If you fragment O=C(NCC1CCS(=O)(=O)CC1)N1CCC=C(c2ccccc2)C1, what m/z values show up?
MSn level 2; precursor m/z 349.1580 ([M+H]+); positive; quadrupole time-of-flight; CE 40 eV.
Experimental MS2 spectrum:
91.0551/0.06
115.0553/0.07 C9H7+
117.0711/0.05 C9H9+
127.0554/0.07 C10H7+
128.0627/0.37 C10H8+
131.0864/0.15 C10H11+
132.0817/0.11 C9H10N+
141.0708/0.05 C11H9+
143.0863/0.36 C11H11+
145.0528/0.04 C9H7NO+
158.0608/0.11 C10H8NO+
158.0977/0.06 C11H12N+
160.1129/0.73 C11H14N+
168.0813/0.11 C12H10N+
184.0766/0.04 C12H10NO+
186.0921/1.00 C12H12NO+
